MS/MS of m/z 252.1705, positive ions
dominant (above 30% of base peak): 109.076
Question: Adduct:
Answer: [M+H]+
Question: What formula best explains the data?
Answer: C13H21N3O2
Question: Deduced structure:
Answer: Cc1cc(CN2CCC(CCC(=O)O)C2)n(C)n1
Question: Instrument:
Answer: Orbitrap ID-X
Question: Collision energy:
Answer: NCE 30
